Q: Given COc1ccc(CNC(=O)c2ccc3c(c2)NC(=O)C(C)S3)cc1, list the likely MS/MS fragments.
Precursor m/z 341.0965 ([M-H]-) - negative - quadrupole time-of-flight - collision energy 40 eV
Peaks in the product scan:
intense [> 30 %]: 177.0256 297.0714 313.1020 132.9993 177.0121 287.0882 219.0238 341.0976 | moderate [5–30 %]: 176.0039 193.0068 191.0301 123.0135
